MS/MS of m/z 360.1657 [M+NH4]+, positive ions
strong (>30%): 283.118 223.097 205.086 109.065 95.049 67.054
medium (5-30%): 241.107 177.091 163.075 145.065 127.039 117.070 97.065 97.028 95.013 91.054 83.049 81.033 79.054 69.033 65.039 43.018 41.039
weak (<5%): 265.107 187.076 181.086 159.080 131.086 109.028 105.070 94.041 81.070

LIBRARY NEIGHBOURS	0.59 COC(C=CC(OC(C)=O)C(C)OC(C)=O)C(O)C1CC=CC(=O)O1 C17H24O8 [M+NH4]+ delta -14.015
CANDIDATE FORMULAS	C12H18F4N4O3 (+1.1 ppm), C16H22O8 (+1.2 ppm), C17H21ClF2N2O (+2.4 ppm), C11H23ClN4O6 (+3.7 ppm), C10H18N10O2S (-4.7 ppm); 32 CHNOPSFCl formulas within 5 ppm
FORMULA	C16H22O8
FRAGMENTS	283.118 C14H19O6+, 205.086 C12H13O3+, 95.049 C6H7O+
RDBE	6
CLASS	Carboxylic acids and derivatives / Tricarboxylic acids and derivatives
SMILES	CC(=O)OC(C)C(C=CC(O)C(O)C1CC=CC(=O)O1)OC(C)=O
MAIN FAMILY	Lamiaceae
INSTRUMENT	Orbitrap ID-X, MSn scans merged into one pseudo-MS2
COLLISION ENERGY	merged NCE 15/20/40/60
